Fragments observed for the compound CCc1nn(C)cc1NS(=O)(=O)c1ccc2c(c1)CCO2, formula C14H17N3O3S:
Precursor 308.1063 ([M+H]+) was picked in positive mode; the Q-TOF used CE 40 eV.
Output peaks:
ProductMz INTENSITY assignment
-----------------------------
  70.0530         9
  83.0606         7   C4H7N2+
  84.0686        63
 110.0718        39   C5H8N3+
 119.0496        10    C8H7O+
 124.0878       100  C6H10N3+
 125.0951        38
 135.0448         8
CCS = 174.8
